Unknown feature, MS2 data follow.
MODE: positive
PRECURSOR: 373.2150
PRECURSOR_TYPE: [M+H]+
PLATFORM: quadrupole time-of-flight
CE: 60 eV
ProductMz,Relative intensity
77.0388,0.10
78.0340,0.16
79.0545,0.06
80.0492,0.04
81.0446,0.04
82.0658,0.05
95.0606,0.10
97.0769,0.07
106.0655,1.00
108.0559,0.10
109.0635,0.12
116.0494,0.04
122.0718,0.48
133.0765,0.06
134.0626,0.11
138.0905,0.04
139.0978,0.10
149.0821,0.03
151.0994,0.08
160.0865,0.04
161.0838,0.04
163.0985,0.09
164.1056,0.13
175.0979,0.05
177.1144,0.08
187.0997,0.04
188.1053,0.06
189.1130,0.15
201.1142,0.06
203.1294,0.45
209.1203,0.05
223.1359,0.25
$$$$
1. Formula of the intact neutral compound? C19H25FN6O
2. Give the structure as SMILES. CC(C(=O)NCC1CC(F)CN1c1ccnc(N(C)C)n1)c1cccnc1
